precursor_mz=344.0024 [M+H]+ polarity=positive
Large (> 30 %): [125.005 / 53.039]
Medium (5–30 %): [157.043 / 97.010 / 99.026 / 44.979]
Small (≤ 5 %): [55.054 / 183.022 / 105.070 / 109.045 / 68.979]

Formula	C13H11Cl2N3O2S
Smiles	c1(Cl)ccc(NC(=O)NNC(=O)c2sccc2C)cc1Cl
Name	N-(3,4-dichlorophenyl)-2-[(3-methylthien-2-yl)carbonyl]hydrazinecarboxamide
Instrument	Orbitrap ID-X, MSn scans merged into one pseudo-MS2
Collision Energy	NCE 20/30/40/60 merged
